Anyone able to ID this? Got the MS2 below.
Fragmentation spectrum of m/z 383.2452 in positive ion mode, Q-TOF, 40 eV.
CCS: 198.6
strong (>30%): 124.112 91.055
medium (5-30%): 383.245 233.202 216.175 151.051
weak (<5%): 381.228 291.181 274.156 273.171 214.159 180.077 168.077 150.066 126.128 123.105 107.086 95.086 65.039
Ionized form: [M+H]+. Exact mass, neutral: 382.2369. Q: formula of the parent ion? C22H31N4O2+. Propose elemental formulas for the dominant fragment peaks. 233.202 C15H25N2+, 216.175 C15H22N+, 151.051 C7H7N2O2+, 124.112 C8H14N+, 91.055 C7H7+. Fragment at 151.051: C7H7N2O2+. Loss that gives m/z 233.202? C7H6N2O2. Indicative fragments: 91.055 = benzyl/tropylium. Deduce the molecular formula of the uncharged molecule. C22H30N4O2. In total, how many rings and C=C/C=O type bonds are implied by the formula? 10. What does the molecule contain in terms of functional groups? amide, tertiary amine, benzene ring, piperidine. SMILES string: CCC1(CNC(=O)c2c(C)c(C)n[nH]c2=O)CCN(Cc2ccccc2)CC1.
